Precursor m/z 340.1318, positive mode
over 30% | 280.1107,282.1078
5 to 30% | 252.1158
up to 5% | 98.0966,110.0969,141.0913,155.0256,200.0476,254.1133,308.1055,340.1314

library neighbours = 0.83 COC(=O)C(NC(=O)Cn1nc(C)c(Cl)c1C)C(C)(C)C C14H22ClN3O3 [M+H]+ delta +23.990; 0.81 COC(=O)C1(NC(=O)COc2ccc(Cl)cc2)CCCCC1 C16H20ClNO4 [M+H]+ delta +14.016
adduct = [M+H]+
candidate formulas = C17H22ClNO4 (+2.3 ppm), C8H21ClF3N7S (+7.5 ppm), C13H18FN7OS (-9.5 ppm); 59 CHNOPSFCl formulas within 10 ppm
formula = C17H22ClNO4
rdbe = 7
groups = ester, amide, methoxy, benzene ring, aryl chloride
smiles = COC(=O)C1(NC(=O)COc2ccc(Cl)cc2C)CCCCC1
name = methyl 1-[2-(4-chloro-2-methylphenoxy)acetamido]cyclohexane-1-carboxylate
instrument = Bruker timsTOF Pro 2
collision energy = 20 eV
ccs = 178.8
